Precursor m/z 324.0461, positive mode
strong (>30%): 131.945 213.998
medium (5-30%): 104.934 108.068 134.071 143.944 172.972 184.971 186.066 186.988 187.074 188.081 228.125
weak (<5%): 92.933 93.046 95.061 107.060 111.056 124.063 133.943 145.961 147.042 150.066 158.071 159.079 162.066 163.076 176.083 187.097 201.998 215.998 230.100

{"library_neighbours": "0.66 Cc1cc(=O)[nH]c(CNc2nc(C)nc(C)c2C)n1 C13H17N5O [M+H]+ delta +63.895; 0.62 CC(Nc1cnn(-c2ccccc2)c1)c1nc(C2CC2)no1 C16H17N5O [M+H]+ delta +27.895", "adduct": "[M+H]+", "neutral_mass": "323.0382", "formula": "C12H14BrN5O", "smiles": "c1(C)nc(C)c(Br)c(NCc2nc(C)cc(=O)[nH]2)n1", "instrument": "Bruker timsTOF Pro 2", "collision_energy": "60 eV", "ccs": "165.5"}
